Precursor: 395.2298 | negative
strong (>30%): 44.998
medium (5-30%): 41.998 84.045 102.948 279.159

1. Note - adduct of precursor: [M+HCOO]-
2. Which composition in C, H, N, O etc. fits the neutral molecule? C18H30N4O3
3. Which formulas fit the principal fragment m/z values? 84.045 C4H6NO-, 41.998 CNO-
4. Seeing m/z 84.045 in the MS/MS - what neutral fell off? C15H25N3O4
5. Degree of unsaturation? 6
6. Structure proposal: CCc1onc(C)c1NC(=O)NCC1(N2CCOCC2)CCCCC1
7. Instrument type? Orbitrap ID-X
8. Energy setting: 60% (normalized)
